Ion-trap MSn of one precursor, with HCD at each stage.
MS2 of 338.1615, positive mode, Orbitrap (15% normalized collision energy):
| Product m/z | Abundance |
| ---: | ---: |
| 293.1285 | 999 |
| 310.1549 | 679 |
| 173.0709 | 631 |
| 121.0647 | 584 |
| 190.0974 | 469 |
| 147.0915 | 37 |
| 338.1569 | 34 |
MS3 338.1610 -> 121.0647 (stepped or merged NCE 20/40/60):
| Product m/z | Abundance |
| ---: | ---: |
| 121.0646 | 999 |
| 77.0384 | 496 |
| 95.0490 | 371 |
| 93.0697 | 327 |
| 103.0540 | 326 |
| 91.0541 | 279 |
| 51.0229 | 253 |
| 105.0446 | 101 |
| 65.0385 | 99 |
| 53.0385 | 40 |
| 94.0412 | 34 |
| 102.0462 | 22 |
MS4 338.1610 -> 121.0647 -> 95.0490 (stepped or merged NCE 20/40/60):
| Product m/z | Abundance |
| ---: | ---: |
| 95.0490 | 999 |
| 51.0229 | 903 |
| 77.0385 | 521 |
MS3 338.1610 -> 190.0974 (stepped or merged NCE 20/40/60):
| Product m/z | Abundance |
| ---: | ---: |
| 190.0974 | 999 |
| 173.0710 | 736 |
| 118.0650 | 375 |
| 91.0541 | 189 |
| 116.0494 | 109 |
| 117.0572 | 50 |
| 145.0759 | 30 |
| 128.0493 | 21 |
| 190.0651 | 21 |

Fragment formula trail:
C18H20N5O2+ -(C10H11N5O)-> C8H9O+ -(C2H2)-> C6H7O+
Which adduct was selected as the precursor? [M+H]+
State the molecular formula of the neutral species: C18H19N5O2
Molecular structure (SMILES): c1(CCNC(=O)c2ccc(C)c(C)c2-n2cnnn2)ccc(O)cc1
Identified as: EiM08-39695
